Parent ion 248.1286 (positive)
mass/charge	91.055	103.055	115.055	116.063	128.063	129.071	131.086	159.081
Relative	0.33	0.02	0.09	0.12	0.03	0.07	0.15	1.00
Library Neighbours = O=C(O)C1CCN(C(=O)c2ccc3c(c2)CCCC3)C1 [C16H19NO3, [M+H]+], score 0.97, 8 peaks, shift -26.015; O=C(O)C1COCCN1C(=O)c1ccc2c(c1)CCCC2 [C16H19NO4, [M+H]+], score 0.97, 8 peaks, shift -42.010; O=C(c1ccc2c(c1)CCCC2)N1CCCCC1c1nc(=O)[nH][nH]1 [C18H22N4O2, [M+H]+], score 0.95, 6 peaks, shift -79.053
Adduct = [M+H]+
Candidate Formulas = C14H17NO3 (+1.9 ppm), C11H18FNO4 (-2.7 ppm), C12H19F2NS (+2.8 ppm), C12H14FN5 (-8.1 ppm), C7H14FN7O2 (+8.2 ppm); 9 CHNOPSFCl formulas within 10 ppm
Formula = C14H17NO3
Precursor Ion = C14H18NO3+
Smiles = c1cc2c(cc1C(=O)N(C)CC(=O)O)CCCC2
Instrument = Bruker timsTOF Pro 2
Collision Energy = stepped 20/40/60 eV
Ccs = 159.1
